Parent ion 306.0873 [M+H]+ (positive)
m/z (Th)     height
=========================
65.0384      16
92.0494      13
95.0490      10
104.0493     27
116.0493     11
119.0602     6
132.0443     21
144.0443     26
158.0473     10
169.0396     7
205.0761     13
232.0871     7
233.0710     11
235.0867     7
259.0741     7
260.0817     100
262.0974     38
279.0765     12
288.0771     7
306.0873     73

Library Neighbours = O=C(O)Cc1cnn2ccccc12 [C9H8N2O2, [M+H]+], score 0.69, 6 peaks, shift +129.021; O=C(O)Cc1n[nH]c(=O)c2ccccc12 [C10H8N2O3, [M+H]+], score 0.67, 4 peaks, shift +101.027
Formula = C17H11N3O3
Precursor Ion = C17H12N3O3+
Fragments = 262.0974 C16H12N3O+; 260.0817 C16H10N3O+; 259.0741 C16H9N3O+; 232.0871 C15H10N3+; 169.0396 C10H5N2O+; 104.0493 C7H6N+; 95.0490 C6H7O+; 92.0494 C6H6N+
Neutral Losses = CO2 (carbon dioxide) to 262.0974; CH2O2 (formic acid (or H2O + CO)) to 260.0817
Class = Benzene and substituted derivatives / Benzoic acids and derivatives
Smiles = O=C(O)c1cccc(Nc2ncnc3c2oc2ccccc23)c1
Instrument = Orbitrap ID-X
Collision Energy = NCE 60
